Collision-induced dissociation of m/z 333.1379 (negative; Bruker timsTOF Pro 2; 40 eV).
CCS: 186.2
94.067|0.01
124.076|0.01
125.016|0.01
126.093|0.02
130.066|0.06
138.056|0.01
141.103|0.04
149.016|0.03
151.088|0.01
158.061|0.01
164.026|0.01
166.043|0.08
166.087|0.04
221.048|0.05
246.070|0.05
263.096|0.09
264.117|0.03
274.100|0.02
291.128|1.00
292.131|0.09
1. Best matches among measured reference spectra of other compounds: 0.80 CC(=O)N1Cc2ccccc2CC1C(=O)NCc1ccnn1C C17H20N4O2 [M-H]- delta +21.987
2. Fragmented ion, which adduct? [M-H]-
3. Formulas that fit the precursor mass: C18H23ClN2O2 (+1.1 ppm), C9H22N10S2 (-5.6 ppm), C13H23FN4O3S (-6.9 ppm), C13H20F6N2O (-8.4 ppm), C14H19ClN8 (+9.1 ppm); 54 CHNOPSFCl formulas within 10 ppm
4. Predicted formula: C18H23ClN2O2
5. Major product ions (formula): 291.128 C16H20ClN2O-; 263.096 C14H16ClN2O-; 246.070 C14H13ClNO-; 166.043 C9H9ClN-; 130.066 C9H8N-
6. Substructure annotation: amide; benzene ring; aryl chloride
7. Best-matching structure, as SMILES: c1c(Cl)cccc1C1CC1NC(=O)C(CC1CCC1)NC(C)=O
